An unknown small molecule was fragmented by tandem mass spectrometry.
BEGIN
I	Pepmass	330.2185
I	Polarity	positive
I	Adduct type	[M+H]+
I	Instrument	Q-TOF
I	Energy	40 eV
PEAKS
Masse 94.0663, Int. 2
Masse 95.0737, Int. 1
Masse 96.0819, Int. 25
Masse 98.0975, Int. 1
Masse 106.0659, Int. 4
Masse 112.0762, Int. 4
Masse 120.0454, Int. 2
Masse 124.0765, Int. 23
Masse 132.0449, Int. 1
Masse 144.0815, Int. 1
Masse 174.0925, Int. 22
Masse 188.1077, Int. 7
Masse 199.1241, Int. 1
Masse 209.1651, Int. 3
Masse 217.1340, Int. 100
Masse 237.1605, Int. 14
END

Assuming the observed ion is [M+H]+, M is 330.2185 - 1.0073 = 329.2112 Da.
19 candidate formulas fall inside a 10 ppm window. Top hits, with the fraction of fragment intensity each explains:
C17H32NO3P -2.3 ppm, 84%
C19H27N3O2 +2.7 ppm, 100%
C14H28ClN7 +5.3 ppm, 86%
C12H24FN9O +7.4 ppm, 85%
C14H28ClN7 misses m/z 124.0765; C19H27N3O2 gets it as C7H10NO+.
Formula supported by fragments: C19H27N3O2, +2.7 ppm, RDBE 8.
Fragments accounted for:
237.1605 C13H21N2O2+, loss of C6H7N
217.1340 C13H17N2O+, loss of C6H11NO
188.1077 C12H14NO+, loss of C7H14N2O
174.0925 C11H12NO+, loss of C8H16N2O
124.0765 C7H10NO+, loss of C12H18N2O
106.0659 C7H8N+, loss of C12H20N2O2
96.0819 C6H10N+, loss of C13H18N2O2
Portions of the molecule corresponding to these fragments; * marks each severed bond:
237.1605 *C(=O)C1CCN(CC(=O)NC2CCCC2)CC1
217.1340 *CN1CCC(C(=O)Nc2ccccc2)CC1
188.1077 *CCC(CC*)C(=O)Nc1ccccc1
124.0765 *CC(=O)NC1CCCC1
ID: N(C(=O)C1CCN(CC(=O)NC2CCCC2)CC1)c1ccccc1  FORMULA: C19H27N3O2
